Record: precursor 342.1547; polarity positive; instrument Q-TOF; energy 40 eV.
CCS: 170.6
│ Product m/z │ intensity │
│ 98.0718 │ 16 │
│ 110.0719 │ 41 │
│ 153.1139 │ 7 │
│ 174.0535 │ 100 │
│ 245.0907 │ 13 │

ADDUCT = [M+H]+
NEUTRAL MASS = 341.1463
CANDIDATE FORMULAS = C16H23NO7 (-0.1 ppm), C13H23F3N3O2P (-1.7 ppm), C15H18F3N5O (+3.2 ppm), C12H27N3O4S2 (+9.2 ppm), C16H24ClN3O3 (-9.4 ppm); 43 CHNOPSFCl formulas within 10 ppm
FORMULA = C15H18F3N5O
FRAGMENTS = 245.0907 C11H12F3N2O+; 174.0535 C8H7F3N+; 153.1139 C7H13N4+; 98.0718 C4H8N3+
SMILES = c1(C(F)(F)F)cccc(NC(=O)CN(C)Cc2nnc(C)n2C)c1
